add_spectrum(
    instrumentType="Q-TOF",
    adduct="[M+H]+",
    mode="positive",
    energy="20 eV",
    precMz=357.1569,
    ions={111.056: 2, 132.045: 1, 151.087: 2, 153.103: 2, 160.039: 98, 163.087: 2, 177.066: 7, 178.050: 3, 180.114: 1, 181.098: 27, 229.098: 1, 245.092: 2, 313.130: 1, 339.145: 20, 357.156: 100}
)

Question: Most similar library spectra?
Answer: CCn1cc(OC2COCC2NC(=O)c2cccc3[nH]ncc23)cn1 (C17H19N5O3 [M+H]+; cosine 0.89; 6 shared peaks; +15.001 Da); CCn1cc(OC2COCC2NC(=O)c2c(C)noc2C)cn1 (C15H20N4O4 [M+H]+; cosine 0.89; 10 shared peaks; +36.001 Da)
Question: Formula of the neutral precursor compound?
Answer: C18H20N4O4
Question: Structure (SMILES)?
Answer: CCn1cc(OC2COCC2NC(=O)c2cccc3oc(C)nc23)cn1
